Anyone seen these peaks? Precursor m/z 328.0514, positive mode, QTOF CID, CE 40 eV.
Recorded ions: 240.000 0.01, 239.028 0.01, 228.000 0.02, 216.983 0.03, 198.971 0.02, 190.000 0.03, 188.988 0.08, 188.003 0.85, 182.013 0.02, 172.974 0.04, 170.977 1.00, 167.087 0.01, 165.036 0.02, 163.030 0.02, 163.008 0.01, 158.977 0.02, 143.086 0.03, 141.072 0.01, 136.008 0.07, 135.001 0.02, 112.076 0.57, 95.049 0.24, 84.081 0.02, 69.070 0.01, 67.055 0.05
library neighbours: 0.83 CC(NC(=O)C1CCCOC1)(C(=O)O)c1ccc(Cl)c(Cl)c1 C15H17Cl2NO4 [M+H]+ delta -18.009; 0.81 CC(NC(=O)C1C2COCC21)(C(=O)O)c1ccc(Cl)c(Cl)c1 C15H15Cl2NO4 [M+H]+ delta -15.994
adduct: [M+H]+
neutral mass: 327.0429
candidate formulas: C6H17Cl2FN5O3P (+3.4 ppm), C15H15Cl2NO3 (+3.7 ppm), C14H9N5O3S (+4.6 ppm), C14H12F2NO4P (-9.4 ppm); 89 CHNOPSFCl formulas within 10 ppm
formula: C15H15Cl2NO3
fragments: 188.988 C8H7Cl2O+; 188.003 C8H8Cl2N+; 170.977 C8H5Cl2+; 112.076 C6H10NO+; 95.049 C6H7O+
smiles: CC(NC(=O)C1CC12CC2)(C(=O)O)c1ccc(Cl)c(Cl)c1
